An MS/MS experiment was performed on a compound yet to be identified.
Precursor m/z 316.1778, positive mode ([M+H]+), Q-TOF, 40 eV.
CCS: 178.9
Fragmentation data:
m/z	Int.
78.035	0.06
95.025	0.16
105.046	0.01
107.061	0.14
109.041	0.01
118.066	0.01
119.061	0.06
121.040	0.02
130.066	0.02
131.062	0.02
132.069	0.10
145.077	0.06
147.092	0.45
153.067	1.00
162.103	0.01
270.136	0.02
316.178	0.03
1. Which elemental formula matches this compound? C16H21N5O2
2. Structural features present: amide; methoxy; aniline nitrogen; pyridine; pyrrolidine; pyrazole
3. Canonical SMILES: C1(NC(=O)c2ccn(CCOC)n2)CCN(c2ccccn2)C1
4. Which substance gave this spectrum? 1-(2-methoxyethyl)-N-[1-(pyridin-2-yl)pyrrolidin-3-yl]-1H-pyrazole-3-carboxamide
